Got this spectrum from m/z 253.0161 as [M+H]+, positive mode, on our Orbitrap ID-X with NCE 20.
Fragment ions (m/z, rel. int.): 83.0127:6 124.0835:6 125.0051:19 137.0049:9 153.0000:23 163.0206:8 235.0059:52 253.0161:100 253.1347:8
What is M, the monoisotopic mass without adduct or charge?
252.0092
Formula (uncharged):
C11H8O5S
Product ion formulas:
235.0059 C11H7O4S+, 163.0206 C9H7OS+, 125.0051 C6H5OS+, 83.0127 C4H3O2+
Notes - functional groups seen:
carboxylic acid; sulfone; benzene ring; furan
Structure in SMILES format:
O=C(O)c1ccoc1S(=O)(=O)c1ccccc1
